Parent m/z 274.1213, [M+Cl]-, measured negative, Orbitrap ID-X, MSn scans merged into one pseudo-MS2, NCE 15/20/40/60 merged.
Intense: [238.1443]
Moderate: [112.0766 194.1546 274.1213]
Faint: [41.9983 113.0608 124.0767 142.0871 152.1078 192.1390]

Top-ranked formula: C13H21NO3
Which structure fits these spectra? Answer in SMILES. O=C(O)C1CCC(NC(=O)C2CCCC2)CC1
